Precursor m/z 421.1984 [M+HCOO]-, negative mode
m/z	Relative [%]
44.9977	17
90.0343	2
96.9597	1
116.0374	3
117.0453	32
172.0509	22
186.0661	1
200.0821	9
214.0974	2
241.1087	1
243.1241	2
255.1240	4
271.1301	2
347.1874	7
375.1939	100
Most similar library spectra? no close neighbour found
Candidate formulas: C16H24F4N6 (+0.9 ppm), C18H30F2N2O2S (+1.6 ppm), C21H24N6O (-2.6 ppm), C16H32F3O4P (+3.1 ppm), C14H29N6O4P (+3.7 ppm); 31 CHNOPSFCl formulas within 5 ppm
Neutral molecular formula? C21H24N6O
What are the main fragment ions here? 375.1939 C21H23N6O-
Putative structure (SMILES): O=C(NCC1CCN(CCc2ccccc2)C1)c1ccc(-n2cnnn2)cc1
MS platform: Orbitrap ID-X
Collision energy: stepped or merged NCE 15/20/60
